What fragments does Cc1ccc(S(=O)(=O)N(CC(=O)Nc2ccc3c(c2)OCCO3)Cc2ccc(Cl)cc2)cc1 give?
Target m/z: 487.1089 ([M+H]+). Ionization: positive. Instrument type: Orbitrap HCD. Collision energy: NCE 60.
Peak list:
+++, above 30% of base peak at m/z 125.0152 [C7H6Cl+].
++, 5-30% at m/z 91.0542 [C7H7+] 109.0647 [C7H9O+] 119.0603 155.0161 [C7H7O2S+] 164.0707 [C9H10NO2+] 286.0635 [C16H13ClNO2+].
+, below 5% at m/z 89.0385 [C7H5+] 151.0628 190.0498 [C10H8NO3+] 230.0370 251.0942 276.0791.
